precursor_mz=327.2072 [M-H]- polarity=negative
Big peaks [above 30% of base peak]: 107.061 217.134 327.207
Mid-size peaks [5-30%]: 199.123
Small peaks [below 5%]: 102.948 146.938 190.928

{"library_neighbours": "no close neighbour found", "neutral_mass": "328.2151", "candidate_formulas": "C10H26F2N8O2 (-0.6 ppm), C15H29ClN6 (+0.8 ppm), C20H28N2O2 (-1.8 ppm), C13H28N8S (-3.9 ppm), C15H31F3N2S (-4.7 ppm); 10 CHNOPSFCl formulas within 5 ppm", "formula": "C20H28N2O2", "smiles": "O=C(Nc1ccccc1NC(=O)C1CCCCC1)C1CCCCC1", "instrument": "Orbitrap ID-X", "collision_energy": "stepped or merged NCE 20/45/60"}
